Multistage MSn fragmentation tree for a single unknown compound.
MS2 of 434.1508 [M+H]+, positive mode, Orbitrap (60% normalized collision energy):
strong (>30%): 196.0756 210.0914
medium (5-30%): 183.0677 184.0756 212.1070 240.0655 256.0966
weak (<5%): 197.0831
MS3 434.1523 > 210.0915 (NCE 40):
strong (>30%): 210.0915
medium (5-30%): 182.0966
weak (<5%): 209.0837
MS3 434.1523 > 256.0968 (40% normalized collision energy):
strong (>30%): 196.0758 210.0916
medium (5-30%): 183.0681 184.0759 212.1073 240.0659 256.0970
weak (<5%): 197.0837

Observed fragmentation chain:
C26H25ClNO3+ -(C12H13ClO2)-> C14H12NO+
C26H25ClNO3+ -(C11H11Cl)-> C15H14NO3+
FORMULA	C26H24ClNO3
SMILES	CC(Oc1ccc2ncc(C=CC(=O)O)c(C3CC3)c2c1)c1c(Cl)cccc1C1CC1
